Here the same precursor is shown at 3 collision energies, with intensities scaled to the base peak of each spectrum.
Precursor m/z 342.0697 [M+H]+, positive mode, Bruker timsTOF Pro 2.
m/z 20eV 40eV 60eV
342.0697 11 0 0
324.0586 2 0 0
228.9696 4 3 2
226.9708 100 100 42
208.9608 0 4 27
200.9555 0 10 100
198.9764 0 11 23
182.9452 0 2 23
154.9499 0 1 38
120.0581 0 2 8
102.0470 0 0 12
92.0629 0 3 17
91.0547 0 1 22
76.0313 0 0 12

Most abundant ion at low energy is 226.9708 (C9H8BrO2+); at high energy it is 200.9555 (C7H6BrO2+).
FRAGMENTS	226.9708 C9H8BrO2+; 208.9608 C9H6BrO+; 200.9555 C7H6BrO2+; 198.9764 C8H8BrO+; 182.9452 C7H4BrO+; 154.9499 C6H4Br+; 102.0470 C8H6+; 92.0629 C7H8+
FORMULA	C15H20BrNO3
SMILES	OC1(CNCc2cc(Br)c3c(c2)OCCO3)CCCC1
